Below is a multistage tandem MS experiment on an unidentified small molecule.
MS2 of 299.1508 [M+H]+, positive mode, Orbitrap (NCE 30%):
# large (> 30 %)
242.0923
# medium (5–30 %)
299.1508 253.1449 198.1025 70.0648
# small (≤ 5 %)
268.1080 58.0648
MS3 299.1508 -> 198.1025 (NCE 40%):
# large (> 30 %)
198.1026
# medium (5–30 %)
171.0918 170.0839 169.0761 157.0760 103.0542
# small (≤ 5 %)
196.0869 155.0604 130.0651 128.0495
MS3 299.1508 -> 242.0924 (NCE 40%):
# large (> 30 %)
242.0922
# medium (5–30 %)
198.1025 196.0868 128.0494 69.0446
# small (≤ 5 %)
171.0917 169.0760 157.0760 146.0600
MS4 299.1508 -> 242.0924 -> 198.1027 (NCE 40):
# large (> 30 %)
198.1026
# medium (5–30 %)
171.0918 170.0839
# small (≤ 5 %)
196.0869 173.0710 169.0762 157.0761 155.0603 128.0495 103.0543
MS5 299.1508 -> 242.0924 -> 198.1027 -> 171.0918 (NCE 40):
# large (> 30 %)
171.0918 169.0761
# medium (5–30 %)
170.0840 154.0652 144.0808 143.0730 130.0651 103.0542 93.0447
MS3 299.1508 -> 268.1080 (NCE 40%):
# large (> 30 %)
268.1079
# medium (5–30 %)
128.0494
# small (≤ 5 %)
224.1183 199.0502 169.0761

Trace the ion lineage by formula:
C16H19N4O2+ -(C4H7NO2)-> C12H12N3+
C16H19N4O2+ -(C3H7N)-> C13H12N3O2+ -(CO2)-> C12H12N3+ -(CHN)-> C11H11N2+
C16H19N4O2+ -(CH5N)-> C15H14N3O2+
Question: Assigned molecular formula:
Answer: C16H18N4O2
Question: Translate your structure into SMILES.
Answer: CN1CCN(c2nc(C(=O)O)cc(-c3ccccc3)n2)CC1
